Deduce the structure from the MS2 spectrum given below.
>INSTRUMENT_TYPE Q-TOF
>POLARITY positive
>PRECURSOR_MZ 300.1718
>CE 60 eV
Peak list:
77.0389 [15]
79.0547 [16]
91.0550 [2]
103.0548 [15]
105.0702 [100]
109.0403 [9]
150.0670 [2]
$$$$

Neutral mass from [M+H]+: 300.1718 - 1.0073 = 299.1645 Da.
How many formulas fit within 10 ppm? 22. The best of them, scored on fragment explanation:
C14H22FN3O3 0.0 ppm, 100%
C10H21N9S +1.5 ppm, 100%
C17H21N3O2 +3.8 ppm, 100%
C12H22ClN7 +6.7 ppm, 100%
C12H19F2N7 -8.3 ppm, 100%
C17H21N3O2 and C10H21N9S explain the fragments about equally well. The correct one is C17H21N3O2 (+3.8 ppm, RDBE 9).
Key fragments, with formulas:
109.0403 C5H5N2O+, loss of C12H17NO
105.0702 C8H9+, loss of C9H13N3O2
103.0548 C8H7+, loss of C9H15N3O2
79.0547 C6H7+, loss of C11H15N3O2
77.0389 C6H5+, loss of C11H17N3O2; phenyl
Likely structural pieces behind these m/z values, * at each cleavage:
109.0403 *c1ccnc(OC)n1
105.0702 *Cc1ccc(C)cc1
103.0548 *Cc1ccc(C)cc1
79.0547 *c1ccc(*)cc1
Output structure COc1nccc(C(=O)N(C)C(C)Cc2ccc(C)cc2)n1, formula C17H21N3O2.
